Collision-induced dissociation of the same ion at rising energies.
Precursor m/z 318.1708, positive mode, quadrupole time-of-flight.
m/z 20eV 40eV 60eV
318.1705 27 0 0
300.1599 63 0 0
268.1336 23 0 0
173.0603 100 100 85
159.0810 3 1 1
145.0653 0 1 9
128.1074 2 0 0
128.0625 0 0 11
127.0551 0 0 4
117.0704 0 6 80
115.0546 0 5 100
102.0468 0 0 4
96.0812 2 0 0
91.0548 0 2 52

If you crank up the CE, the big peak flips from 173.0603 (C11H9O2+) to 115.0546 (C9H7+).
Ion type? [M+H]+. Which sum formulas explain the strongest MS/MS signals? 300.1599 C18H22NO3+; 268.1336 C17H18NO2+; 173.0603 C11H9O2+; 128.0625 C10H8+; 117.0704 C9H9+; 115.0546 C9H7+; 91.0548 C7H7+. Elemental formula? C18H23NO4. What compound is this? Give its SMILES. Cc1c(C(=O)N2CCC(O)(COC)CC2)oc2c(C)cccc12.
